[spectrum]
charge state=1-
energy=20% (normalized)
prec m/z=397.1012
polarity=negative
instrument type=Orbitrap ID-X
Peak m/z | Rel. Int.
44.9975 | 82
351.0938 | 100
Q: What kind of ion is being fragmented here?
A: [M+HCOO]-
Q: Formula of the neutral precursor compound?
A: C15H20N4O2S2
Q: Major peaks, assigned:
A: 351.0938 C15H19N4O2S2-, 44.9975 CHO2-
Q: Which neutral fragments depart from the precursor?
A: CH2O2 (formic acid from the adduct) to 351.0938
Q: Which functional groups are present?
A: ester, thioether, thiophene, pyrimidine
Q: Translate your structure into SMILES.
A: CCCCN1CNc2c(C(=O)OCC)sc3nc(SC)nc1c23
